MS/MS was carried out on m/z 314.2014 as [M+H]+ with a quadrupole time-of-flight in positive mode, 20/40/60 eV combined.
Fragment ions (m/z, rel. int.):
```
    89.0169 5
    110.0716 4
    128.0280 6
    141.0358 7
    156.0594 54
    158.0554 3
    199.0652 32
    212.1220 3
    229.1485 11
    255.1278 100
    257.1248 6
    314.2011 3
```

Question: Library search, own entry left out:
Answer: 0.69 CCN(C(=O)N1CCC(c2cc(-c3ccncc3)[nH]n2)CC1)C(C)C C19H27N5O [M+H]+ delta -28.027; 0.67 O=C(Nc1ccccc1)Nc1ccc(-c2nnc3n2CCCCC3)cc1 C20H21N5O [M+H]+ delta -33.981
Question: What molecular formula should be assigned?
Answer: C14H27N5OS
Question: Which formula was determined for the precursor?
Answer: C14H28N5OS+
Question: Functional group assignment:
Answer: urea, thioether
Question: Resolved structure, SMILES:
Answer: CSc1nnc(CCCNC(=O)NC(C)C)n1CC(C)C
